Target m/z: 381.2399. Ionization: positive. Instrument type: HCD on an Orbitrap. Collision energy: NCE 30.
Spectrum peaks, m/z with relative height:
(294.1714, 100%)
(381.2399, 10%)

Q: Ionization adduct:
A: [M+H]+
Q: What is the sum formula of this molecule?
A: C21H28N6O
Q: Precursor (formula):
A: C21H29N6O+
Q: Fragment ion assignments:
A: 294.1714 C17H20N5+
Q: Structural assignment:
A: Cc1c(C)n(Cc2ccncc2)c2ncnc(NCCCN3CCOCC3)c12
